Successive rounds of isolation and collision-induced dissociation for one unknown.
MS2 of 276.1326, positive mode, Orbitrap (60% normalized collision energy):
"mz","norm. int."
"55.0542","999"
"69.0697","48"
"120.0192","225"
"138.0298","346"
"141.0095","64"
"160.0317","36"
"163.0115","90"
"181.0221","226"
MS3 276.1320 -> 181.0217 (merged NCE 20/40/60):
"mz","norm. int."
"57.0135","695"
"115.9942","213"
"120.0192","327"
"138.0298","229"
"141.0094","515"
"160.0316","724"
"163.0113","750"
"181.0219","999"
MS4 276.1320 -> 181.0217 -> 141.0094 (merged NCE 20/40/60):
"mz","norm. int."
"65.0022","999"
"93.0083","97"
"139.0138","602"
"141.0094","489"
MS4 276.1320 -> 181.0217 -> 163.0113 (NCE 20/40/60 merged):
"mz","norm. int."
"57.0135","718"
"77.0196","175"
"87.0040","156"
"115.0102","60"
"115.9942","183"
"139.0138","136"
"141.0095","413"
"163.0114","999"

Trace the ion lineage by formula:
C12H17F3N3O+ -(C4H14FN)-> C8H3F2N2O+ -(F2H2)-> C8HN2O+
C12H17F3N3O+ -(C4H14FN)-> C8H3F2N2O+ -(H2O)-> C8HF2N2+
Q: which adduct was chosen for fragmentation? [M+H]+. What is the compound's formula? C12H16F3N3O. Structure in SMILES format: C(=O)(NC1CC(C(C)C)C1)c1[nH]ncc1C(F)(F)F.
